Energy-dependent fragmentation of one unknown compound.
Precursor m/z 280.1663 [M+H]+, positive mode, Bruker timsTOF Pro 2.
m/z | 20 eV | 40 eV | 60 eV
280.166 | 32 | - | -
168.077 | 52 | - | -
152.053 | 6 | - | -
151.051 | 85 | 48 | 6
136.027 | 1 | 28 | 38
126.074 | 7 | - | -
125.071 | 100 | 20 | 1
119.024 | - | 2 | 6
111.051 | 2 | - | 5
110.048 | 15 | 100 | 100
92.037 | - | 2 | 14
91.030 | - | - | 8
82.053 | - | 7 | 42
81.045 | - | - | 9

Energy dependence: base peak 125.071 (C6H9N2O+) at low CE -> 110.048 (C5H6N2O+) at high CE.
FORMULA: C14H21N3O3
NAME: 3-(4-ethyloxan-4-yl)-1-(2-methoxypyridin-3-yl)urea
SMILES: c1ccc(NC(=O)NC2(CC)CCOCC2)c(OC)n1
